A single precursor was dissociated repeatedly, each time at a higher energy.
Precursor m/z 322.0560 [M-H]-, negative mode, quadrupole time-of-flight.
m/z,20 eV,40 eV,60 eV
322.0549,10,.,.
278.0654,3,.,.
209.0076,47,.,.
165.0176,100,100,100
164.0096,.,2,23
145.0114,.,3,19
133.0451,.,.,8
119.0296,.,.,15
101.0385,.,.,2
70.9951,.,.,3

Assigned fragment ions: 165.0176 C9H6FS-, 164.0096 C9H5FS-, 145.0114 C9H5S-
Which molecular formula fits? C15H14FNO4S
Enter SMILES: Cc1c(C(=O)N2CCOCC2C(=O)O)sc2cccc(F)c12
Structure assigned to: 4-(4-fluoro-3-methyl-1-benzothiophene-2-carbonyl)morpholine-3-carboxylic acid
